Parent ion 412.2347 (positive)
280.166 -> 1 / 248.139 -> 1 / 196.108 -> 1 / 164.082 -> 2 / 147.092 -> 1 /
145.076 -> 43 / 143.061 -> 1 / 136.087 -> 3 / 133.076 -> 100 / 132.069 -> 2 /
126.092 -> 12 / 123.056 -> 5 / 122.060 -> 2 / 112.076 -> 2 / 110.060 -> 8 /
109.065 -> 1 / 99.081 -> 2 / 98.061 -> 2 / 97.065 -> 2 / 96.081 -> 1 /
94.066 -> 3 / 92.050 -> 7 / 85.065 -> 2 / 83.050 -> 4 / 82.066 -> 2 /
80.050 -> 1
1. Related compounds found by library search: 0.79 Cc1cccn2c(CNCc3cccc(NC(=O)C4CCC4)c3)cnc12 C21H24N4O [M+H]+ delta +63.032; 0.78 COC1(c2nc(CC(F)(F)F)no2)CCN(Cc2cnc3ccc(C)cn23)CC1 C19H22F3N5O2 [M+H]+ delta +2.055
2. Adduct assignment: [M+H]+
3. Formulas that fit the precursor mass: C13H31FN9O3P (+0.7 ppm), C22H29N5O3 (+0.9 ppm), C16H31F2N5O5 (-4.6 ppm), C14H30FN7O6 (+7.9 ppm); 55 CHNOPSFCl formulas within 10 ppm
4. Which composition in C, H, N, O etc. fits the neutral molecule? C22H29N5O3
5. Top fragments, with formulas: 145.076 C9H9N2+, 133.076 C8H9N2+, 126.092 C7H12NO+
6. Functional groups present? methoxy; tertiary amine; pyridine; piperidine; imidazole
7. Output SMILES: COC1(c2nc(C3CCOCC3)no2)CCN(Cc2cnc3c(C)cccn23)CC1
8. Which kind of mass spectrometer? Bruker timsTOF Pro 2
9. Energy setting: 60 eV
10. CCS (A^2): 199.2
